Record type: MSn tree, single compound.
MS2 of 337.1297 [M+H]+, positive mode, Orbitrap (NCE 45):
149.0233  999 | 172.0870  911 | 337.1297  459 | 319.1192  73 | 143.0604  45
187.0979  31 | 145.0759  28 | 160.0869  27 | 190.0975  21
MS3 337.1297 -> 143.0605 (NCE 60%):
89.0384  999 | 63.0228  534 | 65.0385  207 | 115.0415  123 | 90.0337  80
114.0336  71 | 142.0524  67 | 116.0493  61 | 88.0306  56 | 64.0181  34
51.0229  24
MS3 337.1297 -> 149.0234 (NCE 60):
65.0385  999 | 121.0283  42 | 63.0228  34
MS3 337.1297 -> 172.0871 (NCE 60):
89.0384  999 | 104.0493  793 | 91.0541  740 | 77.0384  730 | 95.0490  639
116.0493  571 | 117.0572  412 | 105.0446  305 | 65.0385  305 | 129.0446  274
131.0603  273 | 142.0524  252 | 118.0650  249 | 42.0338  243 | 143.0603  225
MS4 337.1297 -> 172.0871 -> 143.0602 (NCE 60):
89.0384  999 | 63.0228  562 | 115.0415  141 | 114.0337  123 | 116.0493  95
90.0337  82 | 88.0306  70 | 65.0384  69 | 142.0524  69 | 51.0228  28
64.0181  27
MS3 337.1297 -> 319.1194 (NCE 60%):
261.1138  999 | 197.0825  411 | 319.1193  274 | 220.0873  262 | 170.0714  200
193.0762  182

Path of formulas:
C18H17N4O3+ -(C9H10N2O3)-> C9H7N2+
C18H17N4O3+ -(C10H12N4)-> C8H5O3+
C18H17N4O3+ -(C8H7NO3)-> C10H10N3+ -(CH3N)-> C9H7N2+
C18H17N4O3+ -(H2O)-> C18H15N4O2+
Q: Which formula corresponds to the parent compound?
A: C18H16N4O3
Q: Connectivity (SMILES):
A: Cn1cc(-c2ccc(CNC(=O)c3ccc4c(c3)OCO4)cn2)cn1
